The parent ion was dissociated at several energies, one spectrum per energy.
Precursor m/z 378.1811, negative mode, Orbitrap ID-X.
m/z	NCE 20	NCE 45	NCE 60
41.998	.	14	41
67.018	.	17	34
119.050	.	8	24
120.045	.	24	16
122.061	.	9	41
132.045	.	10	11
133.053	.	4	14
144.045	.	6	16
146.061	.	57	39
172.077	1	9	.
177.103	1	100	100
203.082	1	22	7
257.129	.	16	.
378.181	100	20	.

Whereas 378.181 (C22H24N3O3-) is the most intense fragment under gentle conditions, 177.103 (C10H13N2O-) prevails under harsh ones.
Which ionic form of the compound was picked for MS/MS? [M-H]-. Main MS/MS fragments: 257.129 C15H17N2O2-, 203.082 C11H11N2O2-, 177.103 C10H13N2O-, 146.061 C9H8NO-, 144.045 C9H6NO-, 133.053 C8H7NO-, 132.045 C8H6NO-, 122.061 C7H8NO-. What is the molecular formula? C22H25N3O3. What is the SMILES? CN(C)C(=O)Cc1ccc(NC(=O)C2CCCN2C(=O)c2ccccc2)cc1.
